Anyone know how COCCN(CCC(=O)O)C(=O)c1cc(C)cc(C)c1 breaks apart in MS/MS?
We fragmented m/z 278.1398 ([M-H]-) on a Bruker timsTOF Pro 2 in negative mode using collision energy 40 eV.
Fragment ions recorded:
{"mzs": [105.071, 147.082, 174.093, 206.119],
 "intensities": [12, 50, 100, 9],
 "ann": ["C8H9-", "C10H11O-", "C11H12NO-", "C12H16NO2-"]}
